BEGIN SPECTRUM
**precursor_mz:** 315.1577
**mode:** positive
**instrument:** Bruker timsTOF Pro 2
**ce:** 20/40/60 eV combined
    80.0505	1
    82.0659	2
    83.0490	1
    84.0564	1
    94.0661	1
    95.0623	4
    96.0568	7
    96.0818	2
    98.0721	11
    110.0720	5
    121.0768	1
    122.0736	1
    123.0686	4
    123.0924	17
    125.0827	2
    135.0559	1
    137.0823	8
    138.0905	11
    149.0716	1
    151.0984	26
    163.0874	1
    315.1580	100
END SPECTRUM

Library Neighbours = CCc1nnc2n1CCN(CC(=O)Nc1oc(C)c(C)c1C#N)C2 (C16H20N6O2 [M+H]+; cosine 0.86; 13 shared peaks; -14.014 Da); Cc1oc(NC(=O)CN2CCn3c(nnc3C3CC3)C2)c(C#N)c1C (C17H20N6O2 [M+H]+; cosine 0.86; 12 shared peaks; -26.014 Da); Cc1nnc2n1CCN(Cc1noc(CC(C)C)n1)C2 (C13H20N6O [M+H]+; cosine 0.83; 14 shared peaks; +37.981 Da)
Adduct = [M+H]+
Formula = C15H18N6O2
Precursor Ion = C15H19N6O2+
Fragments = 151.0984 C7H11N4+; 123.0924 C7H11N2+; 98.0721 C4H8N3+
Smiles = Cc1oc(NC(=O)CN2CCn3c(C)nnc3C2)c(C#N)c1C
